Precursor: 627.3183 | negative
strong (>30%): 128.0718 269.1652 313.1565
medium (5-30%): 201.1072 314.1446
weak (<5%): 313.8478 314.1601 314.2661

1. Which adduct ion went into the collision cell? [2M-H]-
2. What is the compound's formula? C18H22N2O3
3. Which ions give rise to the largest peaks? 313.1565 C18H21N2O3-, 269.1652 C17H21N2O-, 128.0718 C6H10NO2-
4. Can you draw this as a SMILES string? Cc1cccc2c(CCC(=O)N3CCC(C)(C(=O)O)C3)c[nH]c12
5. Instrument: Bruker timsTOF Pro 2
6. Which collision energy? 60 eV
7. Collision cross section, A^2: 242.2
